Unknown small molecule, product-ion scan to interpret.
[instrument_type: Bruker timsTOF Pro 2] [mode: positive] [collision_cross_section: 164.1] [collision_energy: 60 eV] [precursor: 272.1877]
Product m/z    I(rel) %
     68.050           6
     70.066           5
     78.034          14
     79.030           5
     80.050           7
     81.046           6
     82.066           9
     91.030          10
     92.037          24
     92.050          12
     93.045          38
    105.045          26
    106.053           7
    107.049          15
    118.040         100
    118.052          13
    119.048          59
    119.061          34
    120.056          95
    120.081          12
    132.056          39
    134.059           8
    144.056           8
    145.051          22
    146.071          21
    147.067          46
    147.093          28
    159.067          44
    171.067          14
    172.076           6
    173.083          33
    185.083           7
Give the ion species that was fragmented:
[M+H]+
Anyone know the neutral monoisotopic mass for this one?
271.1797
What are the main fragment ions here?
120.056 C6H6N3+; 119.048 C6H5N3+; 118.040 C6H4N3+
Give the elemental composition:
C15H21N5
Equivalents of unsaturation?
8
Proposed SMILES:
c1cn2nc(N3CCCC(N4CCCC4)C3)ccc2n1
Compound:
1-{imidazo[1,2-b]pyridazin-6-yl}-3-(pyrrolidin-1-yl)piperidine
